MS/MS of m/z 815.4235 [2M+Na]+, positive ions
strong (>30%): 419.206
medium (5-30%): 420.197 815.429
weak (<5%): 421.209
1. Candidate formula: C22H28N4O3
2. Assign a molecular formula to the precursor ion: C44H56N8NaO6+
3. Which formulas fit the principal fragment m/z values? 419.206 C22H28N4NaO3+
4. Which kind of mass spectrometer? Bruker timsTOF Pro 2
5. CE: 20 eV
6. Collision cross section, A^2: 281.2
